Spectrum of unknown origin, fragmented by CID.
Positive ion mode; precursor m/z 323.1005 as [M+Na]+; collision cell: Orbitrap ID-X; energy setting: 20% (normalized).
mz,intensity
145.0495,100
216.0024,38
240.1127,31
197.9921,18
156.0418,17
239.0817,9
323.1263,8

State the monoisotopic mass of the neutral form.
300.1110
Determine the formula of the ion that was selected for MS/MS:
C16H16N2NaO4+
Formula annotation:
C16H16N2O4
Rings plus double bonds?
10
Which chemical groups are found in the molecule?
methoxy; benzene ring
Give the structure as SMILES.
COc1ccc(C=NOC(=O)Nc2ccccc2OC)cc1
